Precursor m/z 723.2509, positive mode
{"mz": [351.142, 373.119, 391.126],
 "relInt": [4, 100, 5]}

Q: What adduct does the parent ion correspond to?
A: [2M+Na]+
Q: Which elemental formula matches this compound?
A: C17H22N2O4S
Q: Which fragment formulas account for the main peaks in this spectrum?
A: 373.119 C17H22N2NaO4S+
Q: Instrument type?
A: Bruker timsTOF Pro 2
Q: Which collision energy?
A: 20 eV
Q: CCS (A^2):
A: 271.4
